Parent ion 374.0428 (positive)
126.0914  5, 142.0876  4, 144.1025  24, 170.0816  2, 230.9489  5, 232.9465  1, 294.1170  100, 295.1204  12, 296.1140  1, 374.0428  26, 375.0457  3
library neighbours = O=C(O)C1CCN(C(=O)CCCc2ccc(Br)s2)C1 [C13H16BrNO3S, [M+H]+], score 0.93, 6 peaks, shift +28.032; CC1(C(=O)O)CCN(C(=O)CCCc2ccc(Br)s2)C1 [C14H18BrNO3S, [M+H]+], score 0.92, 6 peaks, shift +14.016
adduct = [M+H]+
formula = C15H20BrNO3S
fragments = 294.1170 C15H20NO3S+; 144.1025 C7H14NO2+; 126.0914 C7H12NO+
smiles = Brc1ccc(CCCC(=O)N2CCC(CC(=O)O)CC2)s1
instrument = Bruker timsTOF Pro 2
collision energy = 20 eV
ccs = 177.0
